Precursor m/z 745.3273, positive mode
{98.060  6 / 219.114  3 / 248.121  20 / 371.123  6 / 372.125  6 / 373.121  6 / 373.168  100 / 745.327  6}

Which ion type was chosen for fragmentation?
[2M+H]+
Uncharged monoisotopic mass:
372.1598
Which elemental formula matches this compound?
C19H21FN4O3
Which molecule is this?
(6R)-6-{3-[3-(4-fluorophenyl)-1,2,4-oxadiazol-5-yl]piperidine-1-carbonyl}piperidin-2-one
Structure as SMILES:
N1C(=O)CCCC1C(=O)N1CCCC(c2nc(-c3ccc(F)cc3)no2)C1
Which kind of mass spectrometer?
Bruker timsTOF Pro 2
CE:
20/40/60 eV combined
CCS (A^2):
252.3
